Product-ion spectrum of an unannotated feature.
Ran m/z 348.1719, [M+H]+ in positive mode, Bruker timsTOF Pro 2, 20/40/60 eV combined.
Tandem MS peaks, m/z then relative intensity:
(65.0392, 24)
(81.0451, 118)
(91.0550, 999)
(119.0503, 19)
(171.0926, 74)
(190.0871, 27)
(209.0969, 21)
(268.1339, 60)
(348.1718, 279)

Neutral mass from [M+H]+: 348.1719 - 1.0073 = 347.1646 Da.
Taking C21H21N3O2 from the 49 candidates at 10 ppm (+3.6 ppm error, RDBE 13).
Here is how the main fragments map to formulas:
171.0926 C11H11N2+, loss of C10H11NO2
91.0550 C7H7+, loss of C14H15N3O2; benzyl/tropylium
81.0451 C4H5N2+, loss of C17H17NO2
Fragment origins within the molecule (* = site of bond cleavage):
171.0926 *Cc1cnn(Cc2ccccc2)c1
91.0550 *Cc1ccccc1
Record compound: N-[(1-benzyl-1H-pyrazol-4-yl)methyl]-N-methyl-2,3-dihydro-1-benzofuran-2-carboxamide [C21H21N3O2] c12ccccc1CC(C(=O)N(C)Cc1cnn(Cc3ccccc3)c1)O2
Some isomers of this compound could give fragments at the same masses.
